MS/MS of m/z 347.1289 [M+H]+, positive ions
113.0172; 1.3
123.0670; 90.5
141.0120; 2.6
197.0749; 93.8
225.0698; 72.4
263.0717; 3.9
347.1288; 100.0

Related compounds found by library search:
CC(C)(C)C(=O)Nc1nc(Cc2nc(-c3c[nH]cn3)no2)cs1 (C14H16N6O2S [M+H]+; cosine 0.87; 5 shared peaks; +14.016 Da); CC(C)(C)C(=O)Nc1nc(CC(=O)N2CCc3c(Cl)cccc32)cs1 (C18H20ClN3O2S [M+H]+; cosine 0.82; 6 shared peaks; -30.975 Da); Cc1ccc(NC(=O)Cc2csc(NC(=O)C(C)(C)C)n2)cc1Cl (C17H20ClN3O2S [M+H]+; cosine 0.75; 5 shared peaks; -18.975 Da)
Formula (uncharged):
C15H18N6O2S
Formula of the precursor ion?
C15H19N6O2S+
Fragment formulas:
263.0717 C10H11N6OS+, 197.0749 C9H13N2OS+, 123.0670 C5H7N4+
Any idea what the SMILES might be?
Cn1nccc1-c1noc(Cc2csc(NC(=O)C(C)(C)C)n2)n1
Title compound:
2,2-dimethyl-N-(4-{[3-(1-methyl-1H-pyrazol-5-yl)-1,2,4-oxadiazol-5-yl]methyl}-1,3-thiazol-2-yl)propanamide
Which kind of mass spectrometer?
Bruker timsTOF Pro 2
Collision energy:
20 eV
Collision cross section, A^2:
185.1
